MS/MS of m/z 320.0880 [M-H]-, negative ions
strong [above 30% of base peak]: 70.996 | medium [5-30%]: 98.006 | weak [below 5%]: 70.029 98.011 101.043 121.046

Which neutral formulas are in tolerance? C17H20ClNOS (-0.4 ppm), C11H19ClF3NO4 (-0.6 ppm), C15H16FN3O2S (+1.7 ppm); 60 CHNOPSFCl formulas within 10 ppm
What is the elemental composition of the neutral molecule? C15H16FN3O2S
Which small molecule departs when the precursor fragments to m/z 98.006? C11H11FN2O2
2D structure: Cc1ncsc1C(=O)NCC(Cc1ccc(F)cc1)C(N)=O
MS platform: Bruker timsTOF Pro 2
Collision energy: 60 eV
CCS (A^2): 173.1
